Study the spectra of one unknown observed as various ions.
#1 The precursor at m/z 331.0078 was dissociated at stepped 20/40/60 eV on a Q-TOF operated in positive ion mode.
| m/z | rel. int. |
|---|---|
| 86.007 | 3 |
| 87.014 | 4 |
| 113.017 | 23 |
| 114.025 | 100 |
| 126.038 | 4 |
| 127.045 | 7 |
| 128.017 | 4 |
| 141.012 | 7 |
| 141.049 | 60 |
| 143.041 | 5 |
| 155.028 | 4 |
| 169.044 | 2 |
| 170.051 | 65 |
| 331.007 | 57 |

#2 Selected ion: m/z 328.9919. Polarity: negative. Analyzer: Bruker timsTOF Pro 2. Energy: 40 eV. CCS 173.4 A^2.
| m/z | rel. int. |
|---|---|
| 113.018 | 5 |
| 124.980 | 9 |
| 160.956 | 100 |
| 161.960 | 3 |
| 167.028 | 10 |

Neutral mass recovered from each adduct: 330.0005 from 331.0078 as [M+H]+; 329.9992 from 328.9919 as [M-H]-.
FORMULA: C13H12Cl2N2O2S
FRAGMENTS: from the [M-H]- precursor, 167.028 C7H7N2OS-; 160.956 C6H3Cl2O-; 124.980 C6H2ClO-; 113.018 C4H5N2S-
SMILES: Cc1ncsc1NC(=O)C(C)Oc1ccc(Cl)cc1Cl
